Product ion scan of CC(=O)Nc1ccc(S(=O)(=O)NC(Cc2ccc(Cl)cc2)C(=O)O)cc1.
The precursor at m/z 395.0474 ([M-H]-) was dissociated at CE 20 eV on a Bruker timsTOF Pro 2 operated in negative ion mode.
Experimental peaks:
abundant (>30%):
395.048; 198.023
less abundant (5-30%):
213.035; 181.007
low abundance (<5%):
134.061
CCS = 192.6
